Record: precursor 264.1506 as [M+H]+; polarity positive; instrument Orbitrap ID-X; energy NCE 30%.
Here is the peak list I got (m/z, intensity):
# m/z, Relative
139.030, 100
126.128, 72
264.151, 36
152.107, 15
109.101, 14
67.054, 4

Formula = C14H18FN3O
Smiles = O=C(Nc1ccc(F)nc1)N1CC2CCCC(C2)C1
Name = N-(6-fluoropyridin-3-yl)-3-azabicyclo[3.3.1]nonane-3-carboxamide
